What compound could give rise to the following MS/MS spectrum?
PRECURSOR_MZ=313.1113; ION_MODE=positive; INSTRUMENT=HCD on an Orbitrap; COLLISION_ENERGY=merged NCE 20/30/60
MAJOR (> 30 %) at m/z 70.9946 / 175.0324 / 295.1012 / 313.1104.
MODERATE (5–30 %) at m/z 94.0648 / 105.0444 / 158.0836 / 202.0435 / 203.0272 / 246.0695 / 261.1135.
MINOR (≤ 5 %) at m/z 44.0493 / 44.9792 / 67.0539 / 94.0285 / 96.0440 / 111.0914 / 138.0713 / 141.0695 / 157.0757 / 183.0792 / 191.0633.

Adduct [M+H]+ -> M = 313.1113 - 1.0073 = 312.1040 Da
Formula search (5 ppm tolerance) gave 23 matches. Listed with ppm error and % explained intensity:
C15H18ClFN2O2 -0.2 ppm, 87%
C14H18FN2O3P +0.4 ppm, 89%
C8H20N6O3S2 +0.6 ppm, 91%
C16H16N4OS -1.5 ppm, 99%
C10H15F3N4O4 -1.7 ppm, 81%
The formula C16H16N4OS best accounts for the observed fragments, at -1.5 ppm and RDBE 11.
Annotated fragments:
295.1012 C16H15N4S+, loss of water (H2O)
246.0695 C12H12N3OS+, loss of C4H5N
203.0272 C10H7N2OS+, loss of C6H10N2
202.0435 C10H8N3S+, loss of C6H9NO
175.0324 C9H7N2S+, loss of C7H10N2O
Fragment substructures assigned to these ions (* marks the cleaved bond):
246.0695 *CCNC(=O)Cc1csc(-c2ccccn2)n1
203.0272 *C(=O)Cc1csc(-c2ccccn2)n1
175.0324 *Cc1csc(-c2ccccn2)n1
The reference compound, O=C(Cc1csc(-c2ccccn2)n1)NCCn1cccc1, has the formula C16H16N4OS.
